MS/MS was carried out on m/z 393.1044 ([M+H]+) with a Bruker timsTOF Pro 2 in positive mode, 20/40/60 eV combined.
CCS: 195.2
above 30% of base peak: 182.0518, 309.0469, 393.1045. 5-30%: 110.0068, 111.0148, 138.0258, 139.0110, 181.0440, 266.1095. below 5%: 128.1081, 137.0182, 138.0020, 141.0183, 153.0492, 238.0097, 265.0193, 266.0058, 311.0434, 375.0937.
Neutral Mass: 392.0961
Precursor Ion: C19H22ClN2O3S+
Fragments: 309.0469 C14H14ClN2O2S+; 266.1095 C13H18N2O2S+; 238.0097 C11H9ClNOS+; 111.0148 C5H5NS+; 110.0068 C5H4NS+
Formula: C19H21ClN2O3S
Rdbe: 10
Groups: amide; benzene ring; morpholine; thiazole; aryl chloride
Name: 2-{2-[(4-chlorophenoxy)methyl]-1,3-thiazol-4-yl}-1-(3-cyclopropylmorpholin-4-yl)ethan-1-one
Smiles: O=C(Cc1csc(COc2ccc(Cl)cc2)n1)N1CCOCC1C1CC1
